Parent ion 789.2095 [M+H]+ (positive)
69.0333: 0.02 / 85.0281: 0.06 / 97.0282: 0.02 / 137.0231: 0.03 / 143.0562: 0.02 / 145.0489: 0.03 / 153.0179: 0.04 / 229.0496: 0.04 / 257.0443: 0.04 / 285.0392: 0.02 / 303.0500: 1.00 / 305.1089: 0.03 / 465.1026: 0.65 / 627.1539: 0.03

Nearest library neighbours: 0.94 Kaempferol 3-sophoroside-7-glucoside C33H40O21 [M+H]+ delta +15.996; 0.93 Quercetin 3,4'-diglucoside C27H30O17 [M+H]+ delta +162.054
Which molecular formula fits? C33H40O22
Which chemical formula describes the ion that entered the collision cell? C33H41O22+
What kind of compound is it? Flavonoids
Enter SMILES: O=c1c(OC2OC(CO)C(O)C(O)C2O)c(-c2ccc(O)c(O)c2)oc2cc(OC3OC(COC4OC(CO)C(O)C(O)C4O)C(O)C(O)C3O)cc(O)c12
Name: Quercetin 3-O-beta-D-glucose-7-O-beta-D-gentiobioside
Occurrence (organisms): Gleditsia triacanthos
Instrument: Orbitrap ID-X
Collision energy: merged NCE 15/20/60
